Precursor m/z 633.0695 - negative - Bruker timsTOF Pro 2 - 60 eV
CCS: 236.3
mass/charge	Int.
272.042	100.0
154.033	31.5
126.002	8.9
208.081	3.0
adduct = [2M-H]-
formula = C12H15NO5S2
name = 5-[(1,1-dioxo-1lambda6-thiolan-3-yl)(ethyl)carbamoyl]thiophene-2-carboxylic acid
smiles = CCN(C(=O)c1ccc(C(=O)O)s1)C1CCS(=O)(=O)C1
